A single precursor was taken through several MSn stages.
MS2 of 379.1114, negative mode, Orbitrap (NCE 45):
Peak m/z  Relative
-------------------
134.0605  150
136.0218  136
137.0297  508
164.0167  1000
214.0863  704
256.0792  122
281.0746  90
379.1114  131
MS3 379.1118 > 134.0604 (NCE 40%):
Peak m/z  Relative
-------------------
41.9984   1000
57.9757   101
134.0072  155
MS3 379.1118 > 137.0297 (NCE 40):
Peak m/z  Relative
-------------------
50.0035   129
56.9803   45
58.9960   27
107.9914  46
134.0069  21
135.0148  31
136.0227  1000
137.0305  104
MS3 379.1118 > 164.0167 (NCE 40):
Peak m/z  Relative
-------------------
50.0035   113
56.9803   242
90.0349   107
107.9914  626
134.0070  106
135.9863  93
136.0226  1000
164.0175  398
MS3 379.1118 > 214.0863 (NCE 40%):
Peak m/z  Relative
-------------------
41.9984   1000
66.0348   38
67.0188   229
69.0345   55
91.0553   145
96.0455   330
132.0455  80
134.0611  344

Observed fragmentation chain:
C21H19N2O3S- -(C13H11NO2S)-> C8H8NO-
C21H19N2O3S- -(C14H12NO3)-> C7H7NS-
C21H19N2O3S- -(C13H13NO2)-> C8H6NOS-
adduct	[M-H]-
formula	C21H20N2O3S
smiles	Cc1ccccc1C(=O)Nc1sc2c(c1C(=O)NCc1ccco1)CCC2
